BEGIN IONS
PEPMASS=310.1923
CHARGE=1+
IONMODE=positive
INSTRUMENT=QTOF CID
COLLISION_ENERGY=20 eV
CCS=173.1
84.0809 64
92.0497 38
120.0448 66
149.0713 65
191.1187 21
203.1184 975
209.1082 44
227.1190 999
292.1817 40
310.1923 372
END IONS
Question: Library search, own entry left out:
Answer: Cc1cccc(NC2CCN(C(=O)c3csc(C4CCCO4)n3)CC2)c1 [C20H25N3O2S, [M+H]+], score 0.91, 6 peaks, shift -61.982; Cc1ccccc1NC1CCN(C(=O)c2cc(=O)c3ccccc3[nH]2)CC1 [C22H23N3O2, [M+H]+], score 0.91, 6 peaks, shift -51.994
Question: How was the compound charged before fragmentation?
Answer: [M+H]+
Question: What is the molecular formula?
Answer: C19H23N3O
Question: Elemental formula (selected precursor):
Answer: C19H24N3O+
Question: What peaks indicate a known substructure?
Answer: 84.0809 = tetrahydropyridinium (piperidine type)
Question: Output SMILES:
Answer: Cc1cccc(NC2CCN(C(=O)c3cccc(C)n3)CC2)c1
